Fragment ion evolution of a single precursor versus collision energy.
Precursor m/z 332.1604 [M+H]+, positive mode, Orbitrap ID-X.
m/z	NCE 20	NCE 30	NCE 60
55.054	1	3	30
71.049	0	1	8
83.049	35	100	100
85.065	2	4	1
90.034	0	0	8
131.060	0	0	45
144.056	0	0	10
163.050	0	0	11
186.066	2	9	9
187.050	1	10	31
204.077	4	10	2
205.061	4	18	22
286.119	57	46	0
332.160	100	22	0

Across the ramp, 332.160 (C17H22N3O4+) is the base peak at the low end and 83.049 (C5H7O+) at the high end.
FRAGMENTS	286.119 C15H16N3O3+, 204.077 C10H10N3O2+, 187.050 C10H7N2O2+, 131.060 C8H7N2+, 83.049 C5H7O+, 55.054 C4H7+
FORMULA	C17H21N3O4
SMILES	CCOC1COCCC1NC(=O)c1cccn2c(=O)cc(C)nc12
